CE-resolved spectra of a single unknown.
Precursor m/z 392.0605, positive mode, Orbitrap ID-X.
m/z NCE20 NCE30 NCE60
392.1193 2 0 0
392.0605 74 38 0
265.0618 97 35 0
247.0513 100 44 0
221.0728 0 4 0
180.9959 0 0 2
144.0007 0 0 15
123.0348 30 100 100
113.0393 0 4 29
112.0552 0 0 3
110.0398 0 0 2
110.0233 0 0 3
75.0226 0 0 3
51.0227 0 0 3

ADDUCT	[M+H]+
FRAGMENTS	247.0513 C12H8FN2O3+
FORMULA	C18H12ClF2N3O3
SMILES	c1cc(F)c(Cl)cc1NC(=O)c1nn(-c2ccc(F)cc2)c(=O)cc1OC
